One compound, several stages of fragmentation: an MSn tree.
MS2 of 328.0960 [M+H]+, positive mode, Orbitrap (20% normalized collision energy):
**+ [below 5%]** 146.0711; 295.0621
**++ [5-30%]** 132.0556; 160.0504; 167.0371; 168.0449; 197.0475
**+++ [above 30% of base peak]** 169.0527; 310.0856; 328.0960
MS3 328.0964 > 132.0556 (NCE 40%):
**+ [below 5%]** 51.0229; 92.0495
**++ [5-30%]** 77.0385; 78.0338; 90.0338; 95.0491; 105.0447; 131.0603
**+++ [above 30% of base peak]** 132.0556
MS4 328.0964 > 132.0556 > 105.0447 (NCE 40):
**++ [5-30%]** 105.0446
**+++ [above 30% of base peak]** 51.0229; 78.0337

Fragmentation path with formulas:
C16H15ClN5O+ -(C9H9ClN2O)-> C7H6N3+ -(CHN)-> C6H5N2+
Question: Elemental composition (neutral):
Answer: C16H14ClN5O
Question: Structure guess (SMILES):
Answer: CN(C)c1c(Cl)cccc1NC(=O)c1nnc2ccccc2n1
